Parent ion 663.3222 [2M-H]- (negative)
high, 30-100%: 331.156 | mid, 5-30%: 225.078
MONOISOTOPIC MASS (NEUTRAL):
332.1637
Composition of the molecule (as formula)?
C20H20N4O
Which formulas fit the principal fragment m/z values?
331.156 C20H19N4O-; 225.078 C12H9N4O-
Output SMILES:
CC(C(=O)Nc1cccc(-c2nc(C3CC3)n[nH]2)c1)c1ccccc1
Instrument:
Bruker timsTOF Pro 2
Energy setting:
20/40/60 eV combined
Collision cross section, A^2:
262.4
